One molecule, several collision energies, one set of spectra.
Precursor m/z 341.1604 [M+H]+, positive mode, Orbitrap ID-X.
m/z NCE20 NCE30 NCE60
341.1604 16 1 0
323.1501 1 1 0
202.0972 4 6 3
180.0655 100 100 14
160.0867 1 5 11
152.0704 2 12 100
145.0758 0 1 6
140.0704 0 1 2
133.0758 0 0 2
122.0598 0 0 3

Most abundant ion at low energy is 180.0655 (C9H10NO3+); at high energy it is 152.0704 (C8H10NO2+).
1. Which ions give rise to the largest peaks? 180.0655 C9H10NO3+, 160.0867 C9H10N3+, 152.0704 C8H10NO2+
2. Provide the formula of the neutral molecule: C18H20N4O3
3. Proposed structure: C(C(=O)NCc1nc2ccccc2n1C)n1cc(OC)c(=O)cc1C
